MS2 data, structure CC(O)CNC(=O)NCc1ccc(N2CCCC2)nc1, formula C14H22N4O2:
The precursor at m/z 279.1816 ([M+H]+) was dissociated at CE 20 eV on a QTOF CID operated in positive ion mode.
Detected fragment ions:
{"msms": {"279.1819": 32,"204.1136": 17,"161.1078": 100,"149.1078": 31}}
CCS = 172.4
